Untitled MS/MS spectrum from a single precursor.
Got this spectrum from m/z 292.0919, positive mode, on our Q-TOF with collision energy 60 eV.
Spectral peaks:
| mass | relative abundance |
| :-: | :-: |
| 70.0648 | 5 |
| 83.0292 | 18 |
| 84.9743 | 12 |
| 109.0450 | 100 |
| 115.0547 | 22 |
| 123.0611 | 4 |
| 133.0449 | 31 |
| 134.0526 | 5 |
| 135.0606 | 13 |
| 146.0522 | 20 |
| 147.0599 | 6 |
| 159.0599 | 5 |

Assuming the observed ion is [M+H]+, M is 292.0919 - 1.0073 = 291.0846 Da.
41 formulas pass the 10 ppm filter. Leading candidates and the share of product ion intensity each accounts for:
C14H14FN3OS +1.6 ppm, 100%
C11H15F2N3O2S -2.3 ppm, 100%
C12H19FNO2PS -4.1 ppm, 98%
C16H15ClFNO +6.9 ppm, 100%
Same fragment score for C14H14FN3OS and C11H15F2N3O2S; reported formula C14H14FN3OS (error +1.6 ppm, RDBE 9).
Can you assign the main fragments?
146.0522 C10H7F+, loss of C4H8N3OS
135.0606 C9H8F+, loss of C5H7N3OS
133.0449 C9H6F+, loss of C5H9N3OS
115.0547 C9H7+, loss of C5H8FN3OS
109.0450 C7H6F+, loss of C7H9N3OS; fluorobenzyl
Possible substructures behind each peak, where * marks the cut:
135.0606 *CC(*)Cc1cccc(F)c1
133.0449 *CC(*)Cc1cccc(F)c1
109.0450 *Cc1cccc(F)c1
In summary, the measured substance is O=C(c1csnn1)N1CCCC1Cc1cccc(F)c1, of composition C14H14FN3OS.
